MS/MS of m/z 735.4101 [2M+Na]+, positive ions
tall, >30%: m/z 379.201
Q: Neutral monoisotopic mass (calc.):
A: 356.2100
Q: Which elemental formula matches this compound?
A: C21H28N2O3
Q: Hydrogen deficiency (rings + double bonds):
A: 9
Q: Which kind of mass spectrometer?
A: Bruker timsTOF Pro 2
Q: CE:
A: 40 eV
Q: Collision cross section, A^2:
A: 262.8
